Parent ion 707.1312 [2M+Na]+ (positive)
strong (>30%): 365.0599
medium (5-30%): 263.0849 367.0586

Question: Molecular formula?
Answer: C14H18N2O4S2
Question: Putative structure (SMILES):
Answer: O=C(c1nc(-c2cccs2)oc1C)N(C)C(C)CS(C)(=O)=O
Question: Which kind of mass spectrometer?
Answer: Bruker timsTOF Pro 2
Question: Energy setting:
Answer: stepped 20/40/60 eV
Question: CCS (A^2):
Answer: 247.0
